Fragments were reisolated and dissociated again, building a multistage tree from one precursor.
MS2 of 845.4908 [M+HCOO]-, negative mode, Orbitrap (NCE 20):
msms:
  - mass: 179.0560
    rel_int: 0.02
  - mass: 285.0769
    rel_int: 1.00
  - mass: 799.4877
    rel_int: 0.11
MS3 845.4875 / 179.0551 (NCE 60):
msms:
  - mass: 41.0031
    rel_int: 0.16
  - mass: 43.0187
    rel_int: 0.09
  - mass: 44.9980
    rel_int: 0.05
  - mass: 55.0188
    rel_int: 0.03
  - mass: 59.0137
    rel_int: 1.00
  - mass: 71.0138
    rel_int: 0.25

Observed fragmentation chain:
C43H73O16-, minus C37H62O10 gives C6H11O6-
{"formula": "C42H72O14", "class": "Lipids and lipid-like molecules > Steroids and steroid derivatives", "name": "Mogroside IIA1", "smiles": "CC(CCC(OC1OC(COC2OC(CO)C(O)C(O)C2O)C(O)C(O)C1O)C(C)(C)O)C1CCC2(C)C3CC=C4C(CCC(O)C4(C)C)C3(C)C(O)CC12C"}
